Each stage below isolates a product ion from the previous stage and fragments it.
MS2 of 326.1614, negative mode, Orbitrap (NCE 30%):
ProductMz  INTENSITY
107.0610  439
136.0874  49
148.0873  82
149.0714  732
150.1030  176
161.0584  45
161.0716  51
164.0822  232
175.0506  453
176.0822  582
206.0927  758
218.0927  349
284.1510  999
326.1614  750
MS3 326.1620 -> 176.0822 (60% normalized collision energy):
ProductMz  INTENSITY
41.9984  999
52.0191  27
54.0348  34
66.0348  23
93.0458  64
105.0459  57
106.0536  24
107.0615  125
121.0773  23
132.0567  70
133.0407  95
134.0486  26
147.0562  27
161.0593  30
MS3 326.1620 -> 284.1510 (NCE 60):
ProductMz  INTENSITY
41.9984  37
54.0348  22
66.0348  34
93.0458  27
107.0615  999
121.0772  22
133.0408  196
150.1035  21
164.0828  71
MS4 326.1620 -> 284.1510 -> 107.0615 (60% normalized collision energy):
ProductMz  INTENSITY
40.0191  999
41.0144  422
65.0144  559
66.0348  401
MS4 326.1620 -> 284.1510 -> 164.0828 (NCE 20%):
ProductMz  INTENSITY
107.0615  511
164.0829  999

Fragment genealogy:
C17H20N5O2- -(C8H10N2O)-> C9H10N3O-
C17H20N5O2- -(C2H2O)-> C15H18N5O- -(C9H11N3O)-> C6H7N2-
C17H20N5O2- -(C2H2O)-> C15H18N5O- -(C7H8N2)-> C8H10N3O-
Name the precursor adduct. [M-H]-
MolecularFormula: C17H21N5O2
Structure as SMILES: N(C(C)=O)c1cccc(NC(=O)CN2Cc3cn[nH]c3C(C)C2)c1
